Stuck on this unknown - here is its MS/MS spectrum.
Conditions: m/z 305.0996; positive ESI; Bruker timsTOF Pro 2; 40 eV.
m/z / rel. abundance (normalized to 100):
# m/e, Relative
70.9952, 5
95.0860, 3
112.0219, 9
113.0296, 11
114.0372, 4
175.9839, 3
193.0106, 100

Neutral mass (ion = [M+H]+): 305.0996 - 1.0073 = 304.0923 Da.
formula_candidates=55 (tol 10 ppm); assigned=C12H20N2O3S2; error=+2.6 ppm; rdbe=4
The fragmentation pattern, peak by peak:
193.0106 C5H9N2O2S2+, loss of C7H12O
175.9839 C5H6NO2S2+, loss of C7H15NO
114.0372 C5H8NS+, loss of C7H13NO3S
113.0296 C5H7NS+, loss of C7H14NO3S
112.0219 C5H6NS+, loss of C7H15NO3S
Fragmentation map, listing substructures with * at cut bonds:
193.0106 *NS(=O)(=O)c1sc(C)nc1C
175.9839 *S(=O)(=O)c1sc(C)nc1C
114.0372 *c1sc(C)nc1C
113.0296 *c1sc(C)nc1C
With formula C12H20N2O3S2, the structure that explains the spectrum is Cc1nc(C)c(S(=O)(=O)NC2CCCC2(C)CO)s1.
